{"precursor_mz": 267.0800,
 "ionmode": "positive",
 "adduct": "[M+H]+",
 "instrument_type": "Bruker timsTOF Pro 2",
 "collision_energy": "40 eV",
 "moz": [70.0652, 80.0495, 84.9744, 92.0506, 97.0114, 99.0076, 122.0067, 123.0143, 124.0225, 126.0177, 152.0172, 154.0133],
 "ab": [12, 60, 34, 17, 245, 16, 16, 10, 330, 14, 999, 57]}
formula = C12H14N2O3S
smiles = O=C(O)CN(C(=O)c1csc(C2CC2)n1)C1CC1
